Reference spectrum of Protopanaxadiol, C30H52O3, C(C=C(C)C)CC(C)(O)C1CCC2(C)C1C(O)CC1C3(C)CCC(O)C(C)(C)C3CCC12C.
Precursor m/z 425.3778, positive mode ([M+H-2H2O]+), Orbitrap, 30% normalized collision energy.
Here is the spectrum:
	95.0854 / 66% C7H11+
	109.1010 / 100% C8H13+
	121.1010 / 43% C9H13+
	123.1167 / 80% C9H15+
	135.1167 / 51% C10H15+
	147.1168 / 48% C11H15+
	149.1324 / 40% C11H17+
	161.1325 / 35% C12H17+
	163.1480 / 43% C12H19+
	189.1638 / 45% C14H21+
	203.1795 / 52% C15H23+
	207.1744 / 44% C14H23O+
	217.1953 / 70% C16H25+
	271.2422 / 44% C20H31+
	407.3672 / 53% C30H47+
	425.3780 / 100% C30H49O+
